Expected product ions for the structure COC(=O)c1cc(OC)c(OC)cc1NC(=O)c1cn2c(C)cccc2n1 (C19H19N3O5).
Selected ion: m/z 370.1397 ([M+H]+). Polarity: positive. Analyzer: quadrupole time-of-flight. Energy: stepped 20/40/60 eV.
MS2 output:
mass: 370.1402; intensity: 26; label: C19H20N3O5+ | mass: 338.1153; intensity: 100; label: C18H16N3O4+ | mass: 322.0838; intensity: 16; label: C17H12N3O4+ | mass: 294.0886; intensity: 16; label: C16H12N3O3+ | mass: 267.1010; intensity: 7 | mass: 159.0562; intensity: 59; label: C9H7N2O+ | mass: 131.0613; intensity: 18; label: C8H7N2+ | mass: 104.0505; intensity: 5; label: C7H6N+
